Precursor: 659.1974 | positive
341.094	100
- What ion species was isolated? [2M+Na]+
- Molecular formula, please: C16H18N2O3S
- Which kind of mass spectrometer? Bruker timsTOF Pro 2
- Energy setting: 20 eV
- Collision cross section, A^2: 248.7
